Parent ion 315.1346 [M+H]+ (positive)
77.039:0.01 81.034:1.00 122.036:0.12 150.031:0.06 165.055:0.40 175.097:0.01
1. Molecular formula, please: C17H18N2O4
2. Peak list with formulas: 165.055 C9H9O3+, 122.036 C7H6O2+, 81.034 C5H5O+
3. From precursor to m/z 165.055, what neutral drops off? C8H10N2O
4. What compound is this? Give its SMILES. COc1cccc(C(=O)N(CCC#N)Cc2ccco2)c1OC
5. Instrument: Bruker timsTOF Pro 2
6. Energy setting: 40 eV
7. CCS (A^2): 168.3
